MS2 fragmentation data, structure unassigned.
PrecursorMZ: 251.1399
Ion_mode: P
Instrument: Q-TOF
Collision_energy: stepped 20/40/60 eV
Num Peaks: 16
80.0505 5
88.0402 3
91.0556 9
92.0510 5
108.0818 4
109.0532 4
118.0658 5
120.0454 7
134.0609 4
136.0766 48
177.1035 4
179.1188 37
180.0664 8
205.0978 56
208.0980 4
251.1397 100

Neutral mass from [M+H]+: 251.1399 - 1.0073 = 250.1326 Da.
Within 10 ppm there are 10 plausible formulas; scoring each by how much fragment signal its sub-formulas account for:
C13H18N2O3 +3.5 ppm, 97%
C8H19ClN6O +6.9 ppm, 56%
C7H19N6O2P +7.6 ppm, 92%
The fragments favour C13H18N2O3 (+3.5 ppm; RDBE 6).
Here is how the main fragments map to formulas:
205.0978 C11H13N2O2+, loss of ethanol (C2H6O)
179.1188 C10H15N2O+, loss of C3H4O2
136.0766 C8H10NO+, loss of C5H9NO2
120.0454 C7H6NO+, loss of C6H13NO2
92.0510 C6H6N+, loss of C7H13NO3
These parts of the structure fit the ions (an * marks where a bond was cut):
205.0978 *C(=O)N1CCN(c2ccccc2O)CC1
179.1188 *N1CCN(c2ccccc2O)CC1
Identified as CCOC(=O)N1CCN(c2ccccc2O)CC1 (molecular formula C13H18N2O3).
